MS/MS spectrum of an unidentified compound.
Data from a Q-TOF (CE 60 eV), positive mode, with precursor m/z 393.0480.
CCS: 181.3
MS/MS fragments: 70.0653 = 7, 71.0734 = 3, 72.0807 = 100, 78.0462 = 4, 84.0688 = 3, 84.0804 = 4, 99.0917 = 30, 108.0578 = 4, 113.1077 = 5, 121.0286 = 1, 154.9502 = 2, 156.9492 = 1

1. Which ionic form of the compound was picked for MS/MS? [M+H]+
2. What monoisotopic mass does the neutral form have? 392.0405
3. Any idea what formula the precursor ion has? C14H22BrN2O4S+
4. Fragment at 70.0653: C4H8N+
5. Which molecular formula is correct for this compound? C14H21BrN2O4S
6. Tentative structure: CCN1CCN(S(=O)(=O)c2cc(OC)c(Br)cc2OC)CC1
